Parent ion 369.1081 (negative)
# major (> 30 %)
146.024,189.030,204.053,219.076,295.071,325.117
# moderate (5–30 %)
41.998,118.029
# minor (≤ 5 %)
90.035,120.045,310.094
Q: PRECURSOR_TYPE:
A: [M-H]-
Q: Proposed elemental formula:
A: C19H18N2O6
Q: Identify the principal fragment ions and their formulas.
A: 325.117 C18H17N2O4-, 295.071 C16H11N2O4-, 219.076 C11H11N2O3-, 146.024 C8H4NO2-, 41.998 CNO-
Q: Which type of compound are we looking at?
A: Organic acids and derivatives > Carboxylic acids and derivatives
Q: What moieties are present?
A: carboxylic acid; amide; phenol; methoxy; benzene ring; indole
Q: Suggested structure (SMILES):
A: COc1ccc(OC)c2[nH]c(C(=O)NC(C(=O)O)c3ccc(O)cc3)cc12
Q: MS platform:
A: Orbitrap ID-X, MSn scans merged into one pseudo-MS2
Q: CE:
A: NCE 15/20/40/60 merged
